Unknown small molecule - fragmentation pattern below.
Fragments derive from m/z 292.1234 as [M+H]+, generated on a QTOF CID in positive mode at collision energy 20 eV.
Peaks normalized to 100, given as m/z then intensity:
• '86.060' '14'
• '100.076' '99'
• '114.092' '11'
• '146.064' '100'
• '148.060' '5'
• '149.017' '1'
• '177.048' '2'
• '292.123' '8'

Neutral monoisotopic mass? 291.1154
Identify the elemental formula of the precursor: C13H18N5OS+
Q: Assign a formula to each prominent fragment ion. 146.064 C6H12NOS+, 114.092 C6H12NO+, 100.076 C5H10NO+, 86.060 C4H8NO+
Which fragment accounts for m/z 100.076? C5H10NO+
Mass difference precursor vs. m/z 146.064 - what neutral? C7H6N4
Which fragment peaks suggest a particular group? 100.076 = methylene-morpholinium
Provide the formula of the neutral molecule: C13H17N5OS
How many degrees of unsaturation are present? 8
Structural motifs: tertiary amine; thioether; benzene ring; morpholine
Structure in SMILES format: c1ccc(-n2nnnc2SCCN2CCOCC2)cc1
